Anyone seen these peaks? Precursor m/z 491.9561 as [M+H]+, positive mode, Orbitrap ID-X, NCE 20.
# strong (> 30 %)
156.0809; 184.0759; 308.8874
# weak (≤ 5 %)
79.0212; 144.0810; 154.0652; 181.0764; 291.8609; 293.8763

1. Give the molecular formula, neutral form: C19H15Br2N3O3
2. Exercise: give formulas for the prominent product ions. 308.8874 C7H7Br2N2O2+; 184.0759 C12H10NO+; 181.0764 C12H9N2+; 156.0809 C11H10N+
3. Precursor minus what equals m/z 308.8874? C12H9NO
4. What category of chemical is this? Benzenoids / Naphthalenes
5. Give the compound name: Glycine, N-2-naphthalenyl-, 2-[(3,5-dibromo-2,4-dihydroxyphenyl)methylene]hydrazide
6. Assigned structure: O=C(CNc1ccc2ccccc2c1)NN=Cc1cc(Br)c(O)c(Br)c1O
